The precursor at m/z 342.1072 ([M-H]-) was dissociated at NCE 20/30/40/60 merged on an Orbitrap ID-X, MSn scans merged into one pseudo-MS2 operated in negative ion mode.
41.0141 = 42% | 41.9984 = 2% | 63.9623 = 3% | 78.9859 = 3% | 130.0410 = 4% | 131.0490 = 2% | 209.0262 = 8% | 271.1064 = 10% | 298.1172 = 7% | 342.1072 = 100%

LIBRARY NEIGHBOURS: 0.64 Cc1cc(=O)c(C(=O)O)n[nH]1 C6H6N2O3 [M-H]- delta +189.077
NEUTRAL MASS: 343.1144
FORMULA: C15H16F3N3O3
GROUPS: amide, benzene ring, aryl fluoride
SMILES: C(C)(C)(C)C(NC(=O)c1ccc(F)c(C(F)F)c1)c1noc(=O)[nH]1
